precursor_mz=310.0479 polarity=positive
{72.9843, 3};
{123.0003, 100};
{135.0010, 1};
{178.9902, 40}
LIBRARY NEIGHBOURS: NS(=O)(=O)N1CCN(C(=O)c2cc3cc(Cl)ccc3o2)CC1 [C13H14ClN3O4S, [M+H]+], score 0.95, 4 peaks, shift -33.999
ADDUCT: [M+H]+
CANDIDATE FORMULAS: C14H12ClNO5 (+0.7 ppm), C8H12F5N3S2 (+4.3 ppm), C9H12ClF4NO4 (+4.9 ppm); 72 CHNOPSFCl formulas within 10 ppm
FORMULA: C14H12ClNO5
FRAGMENTS: 178.9902 C9H4ClO2+, 123.0003 C7H4Cl+
SMILES: O=C(O)C1COCCN1C(=O)c1cc2cc(Cl)ccc2o1
INSTRUMENT: Bruker timsTOF Pro 2
COLLISION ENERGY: 60 eV
CCS: 168.2
